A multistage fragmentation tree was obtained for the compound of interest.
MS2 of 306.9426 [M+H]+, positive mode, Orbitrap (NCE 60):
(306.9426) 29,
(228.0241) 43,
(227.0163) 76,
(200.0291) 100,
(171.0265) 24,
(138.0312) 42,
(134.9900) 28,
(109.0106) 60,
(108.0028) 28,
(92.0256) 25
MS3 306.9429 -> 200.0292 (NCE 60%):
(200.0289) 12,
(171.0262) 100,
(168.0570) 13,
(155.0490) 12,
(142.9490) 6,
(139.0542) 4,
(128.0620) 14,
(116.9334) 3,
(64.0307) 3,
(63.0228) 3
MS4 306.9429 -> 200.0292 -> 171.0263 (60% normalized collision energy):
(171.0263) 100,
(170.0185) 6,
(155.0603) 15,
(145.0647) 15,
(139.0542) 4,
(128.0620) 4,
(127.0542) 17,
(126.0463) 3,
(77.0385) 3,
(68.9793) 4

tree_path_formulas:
C13H8BrO2S+ -(CBrO)-> C12H8OS+ -(CHO)-> C11H7S+
Formula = C13H7BrO2S
Class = Organoheterocyclic compounds > Benzopyrans > 1-benzopyrans
Smiles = O=c1cc(-c2cccs2)oc2ccc(Br)cc12
